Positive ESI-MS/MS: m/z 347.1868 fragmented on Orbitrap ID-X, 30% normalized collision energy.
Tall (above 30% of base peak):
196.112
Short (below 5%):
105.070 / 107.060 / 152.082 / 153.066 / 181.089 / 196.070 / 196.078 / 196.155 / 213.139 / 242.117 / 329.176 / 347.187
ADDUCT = [M+H]+
NEUTRAL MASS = 346.1794
FORMULA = C21H22N4O
FRAGMENTS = 196.112 C14H14N+
SMILES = Cc1ccc(CC(NC(=O)c2n[nH]c3c2CCC3)c2ccccn2)cc1
